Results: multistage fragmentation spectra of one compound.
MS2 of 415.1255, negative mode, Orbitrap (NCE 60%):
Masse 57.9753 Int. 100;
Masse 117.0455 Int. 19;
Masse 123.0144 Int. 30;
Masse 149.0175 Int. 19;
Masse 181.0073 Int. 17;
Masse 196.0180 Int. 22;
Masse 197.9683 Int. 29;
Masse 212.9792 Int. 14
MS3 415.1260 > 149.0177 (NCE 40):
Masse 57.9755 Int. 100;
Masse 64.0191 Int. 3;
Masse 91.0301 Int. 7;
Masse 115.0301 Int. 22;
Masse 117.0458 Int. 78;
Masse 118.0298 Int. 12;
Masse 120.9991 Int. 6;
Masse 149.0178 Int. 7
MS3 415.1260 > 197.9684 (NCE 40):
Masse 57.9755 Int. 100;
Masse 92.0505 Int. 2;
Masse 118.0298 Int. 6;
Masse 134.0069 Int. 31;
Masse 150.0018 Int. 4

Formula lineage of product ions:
C20H23N4O2S2- -(C13H18N2O2S)-> C7H5N2S-
C20H23N4O2S2- -(C13H19N3)-> C7H4NO2S2-
1. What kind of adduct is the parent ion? [M-H]-
2. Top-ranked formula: C20H24N4O2S2
3. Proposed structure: NS(=O)(=O)c1ccc(NC(=S)N2CCN(CC=Cc3ccccc3)CC2)cc1
